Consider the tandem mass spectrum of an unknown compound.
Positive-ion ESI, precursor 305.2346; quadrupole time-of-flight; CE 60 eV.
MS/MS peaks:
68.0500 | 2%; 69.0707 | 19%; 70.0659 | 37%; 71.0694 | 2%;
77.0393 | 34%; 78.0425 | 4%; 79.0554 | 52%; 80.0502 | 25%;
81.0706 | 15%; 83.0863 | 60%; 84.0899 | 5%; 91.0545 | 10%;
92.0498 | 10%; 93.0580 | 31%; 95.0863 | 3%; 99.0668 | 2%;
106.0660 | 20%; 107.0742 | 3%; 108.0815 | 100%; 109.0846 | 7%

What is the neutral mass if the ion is [M+H]+? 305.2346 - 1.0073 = 304.2273 Da.
A 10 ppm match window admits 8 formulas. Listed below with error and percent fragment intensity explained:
C14H29FN4O2 -0.4 ppm, 40%
C17H28N4O +3.3 ppm, 96%
C10H25FN10 +8.4 ppm, 79%
Most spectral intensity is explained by C17H28N4O; it sits at +3.3 ppm with RDBE 6.
Reading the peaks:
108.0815 C7H10N+, loss of C10H19N3O
106.0660 C7H8N+, loss of C10H21N3O
93.0580 C6H7N+, loss of C11H22N3O
83.0863 C6H11+, loss of C11H18N4O
80.0502 C5H6N+, loss of C12H23N3O
79.0554 C6H7+, loss of C11H22N4O
77.0393 C6H5+, loss of C11H24N4O
70.0659 C4H8N+, loss of C13H21N3O
69.0707 C5H9+, loss of C12H20N4O
Compound: CC1CC(C(=O)NCc2cn(C3CCC3)nn2)CC(C)(C)C1; Formula: C17H28N4O
Note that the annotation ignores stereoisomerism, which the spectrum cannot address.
